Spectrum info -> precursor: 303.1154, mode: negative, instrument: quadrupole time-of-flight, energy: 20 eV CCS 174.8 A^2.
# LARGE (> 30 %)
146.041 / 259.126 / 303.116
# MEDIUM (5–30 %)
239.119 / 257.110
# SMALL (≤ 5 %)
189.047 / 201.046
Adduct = [M-H]-
Neutral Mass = 304.1223
Candidate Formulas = C16H17FN2O3 (+1.2 ppm), C9H20N8S2 (-8.4 ppm), C12H23ClF2O4 (-8.6 ppm); 45 CHNOPSFCl formulas within 10 ppm
Formula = C16H17FN2O3
Fragments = 259.126 C15H16FN2O-; 257.110 C15H14FN2O-; 239.119 C15H15N2O-; 189.047 C10H6FN2O-; 146.041 C9H5FN-
Groups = carboxylic acid, amide, benzene ring, pyridine, aryl fluoride
Smiles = CC(C)CC(NC(=O)c1ccc(F)c2ccncc12)C(=O)O
